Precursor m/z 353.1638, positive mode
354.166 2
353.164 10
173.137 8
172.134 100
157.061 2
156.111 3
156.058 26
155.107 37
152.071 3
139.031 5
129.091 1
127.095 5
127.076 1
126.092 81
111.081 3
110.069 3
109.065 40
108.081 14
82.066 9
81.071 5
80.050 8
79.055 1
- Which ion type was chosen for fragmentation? [M+H]+
- Neutral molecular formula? C18H25ClN2O3
- Precursor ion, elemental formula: C18H26ClN2O3+
- Which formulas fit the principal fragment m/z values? 172.134 C9H18NO2+; 156.058 C8H11ClN+; 155.107 C9H15O2+; 126.092 C7H12NO+; 109.065 C7H9O+
- Does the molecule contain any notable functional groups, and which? urea; benzene ring; aryl chloride
- SMILES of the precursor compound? CCOC1CC(NC(=O)NCCc2cccc(Cl)c2)C12CCCO2
- Instrument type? Bruker timsTOF Pro 2
- CE: 20 eV
- Collision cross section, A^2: 178.8
